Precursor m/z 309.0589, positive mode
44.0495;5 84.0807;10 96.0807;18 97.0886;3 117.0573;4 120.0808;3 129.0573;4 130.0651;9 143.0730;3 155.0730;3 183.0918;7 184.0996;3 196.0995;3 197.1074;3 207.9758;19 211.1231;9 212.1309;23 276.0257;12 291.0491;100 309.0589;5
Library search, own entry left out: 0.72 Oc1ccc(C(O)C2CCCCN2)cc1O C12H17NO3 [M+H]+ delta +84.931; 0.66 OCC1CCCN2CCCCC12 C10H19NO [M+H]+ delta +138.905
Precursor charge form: [M+H]+
Give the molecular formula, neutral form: C14H17BrN2O
Observed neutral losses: H2O (water) to 291.0491
Structure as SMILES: CN1CCCC1C(O)c1c[nH]c2ccc(Br)cc12
Instrument: Orbitrap ID-X, MSn scans merged into one pseudo-MS2
Energy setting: NCE 15/20/30/40/60 merged
